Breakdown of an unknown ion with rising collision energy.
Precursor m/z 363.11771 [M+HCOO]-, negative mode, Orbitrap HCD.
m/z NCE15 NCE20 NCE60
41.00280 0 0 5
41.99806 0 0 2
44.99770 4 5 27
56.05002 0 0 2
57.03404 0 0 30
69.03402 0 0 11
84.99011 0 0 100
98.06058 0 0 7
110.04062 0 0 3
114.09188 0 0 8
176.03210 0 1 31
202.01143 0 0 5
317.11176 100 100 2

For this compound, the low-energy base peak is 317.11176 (C14H16F3N2O3-) and the high-energy base peak is 84.99011 (CF3O-).
- what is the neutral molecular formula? C14H17F3N2O3
- Canonical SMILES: CC1(O)CCN(C(=O)Nc2ccc(OC(F)(F)F)cc2)CC1
